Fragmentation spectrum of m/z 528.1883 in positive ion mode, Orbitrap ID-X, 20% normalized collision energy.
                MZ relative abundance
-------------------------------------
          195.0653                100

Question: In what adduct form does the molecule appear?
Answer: [M+H]+
Question: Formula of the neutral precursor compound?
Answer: C27H29NO10
Question: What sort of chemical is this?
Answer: Benzoic acids and derivatives
Question: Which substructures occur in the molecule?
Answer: ester; methoxy; benzene ring; pyridine
Question: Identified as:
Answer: Pirozadil
Question: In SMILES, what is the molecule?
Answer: COc1c(OC)cc(C(=O)OCc2cccc(COC(=O)c3cc(OC)c(OC)c(OC)c3)n2)cc1OC
